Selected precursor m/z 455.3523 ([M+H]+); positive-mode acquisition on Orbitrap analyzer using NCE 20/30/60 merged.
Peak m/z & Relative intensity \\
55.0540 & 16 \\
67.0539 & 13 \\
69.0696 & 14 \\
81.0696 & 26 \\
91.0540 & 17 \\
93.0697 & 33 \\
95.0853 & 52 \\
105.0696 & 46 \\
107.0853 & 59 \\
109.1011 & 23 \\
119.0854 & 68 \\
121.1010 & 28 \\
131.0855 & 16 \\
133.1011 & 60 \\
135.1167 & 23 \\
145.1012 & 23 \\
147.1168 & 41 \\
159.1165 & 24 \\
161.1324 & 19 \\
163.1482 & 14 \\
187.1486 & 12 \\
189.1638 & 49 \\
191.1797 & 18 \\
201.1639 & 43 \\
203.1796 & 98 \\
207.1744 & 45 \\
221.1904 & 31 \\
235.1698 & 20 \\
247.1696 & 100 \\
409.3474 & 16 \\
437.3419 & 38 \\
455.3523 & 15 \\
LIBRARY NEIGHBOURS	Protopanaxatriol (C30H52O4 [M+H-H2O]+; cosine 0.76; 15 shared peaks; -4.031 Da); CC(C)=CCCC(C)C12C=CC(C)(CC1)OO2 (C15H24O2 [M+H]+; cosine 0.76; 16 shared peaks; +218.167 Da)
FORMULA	C30H46O3
FRAGMENTS	247.1696 C16H23O2+, 203.1796 C15H23+, 119.0854 C9H11+
NAME	3-Hydroxy-11-ursen-28,13-olide
SMILES	CC1CCC23CCC4(C)C5(C)CCC6C(C)(C)C(O)CCC6(C)C5C=CC4(OC2=O)C3C1C
REPORTED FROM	Eucalyptus tereticornis, Eucalyptus camaldulensis
